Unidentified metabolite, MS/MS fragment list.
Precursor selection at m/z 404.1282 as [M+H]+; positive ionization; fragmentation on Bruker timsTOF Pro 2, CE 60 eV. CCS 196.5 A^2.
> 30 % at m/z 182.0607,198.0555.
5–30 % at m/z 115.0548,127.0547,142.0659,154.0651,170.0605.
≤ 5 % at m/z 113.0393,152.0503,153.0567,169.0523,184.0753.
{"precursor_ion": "C19H22N3O5S+", "fragments": "182.0607 C12H8NO+; 170.0605 C11H8NO+; 154.0651 C11H8N+; 142.0659 C10H8N+; 127.0547 C10H7+", "formula": "C19H21N3O5S", "groups": "amide, lactam, sulfonamide, benzene ring", "smiles": "CN1C(=O)c2cccc3c(S(=O)(=O)NCC4(C(N)=O)CCOCC4)ccc1c23"}
